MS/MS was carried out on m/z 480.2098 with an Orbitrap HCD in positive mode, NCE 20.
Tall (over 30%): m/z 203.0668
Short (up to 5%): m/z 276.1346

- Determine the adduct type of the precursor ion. [M+H]+
- Based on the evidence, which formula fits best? C27H27F2N3O3
- Peak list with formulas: 203.0668 C13H9F2+
- Structural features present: ester; amide; methoxy; tertiary amine; benzene ring; piperazine; aryl fluoride
- Putative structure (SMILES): COC(=O)c1ccccc1NC(=O)CN1CCN(C(c2ccc(F)cc2)c2ccc(F)cc2)CC1
